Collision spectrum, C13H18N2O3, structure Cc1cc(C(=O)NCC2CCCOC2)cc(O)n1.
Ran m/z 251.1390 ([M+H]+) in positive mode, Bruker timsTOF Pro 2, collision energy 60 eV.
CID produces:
```text
80.050=0.35 C5H6N+
90.034=0.11 C6H4N+
91.042=0.31 C6H5N+
92.050=0.32 C6H6N+
107.061=0.09 C6H7N2+
108.045=0.37 C6H6NO+
109.053=1.00 C6H7NO+
135.056=0.18 C7H7N2O+
```
CCS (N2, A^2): 163.0
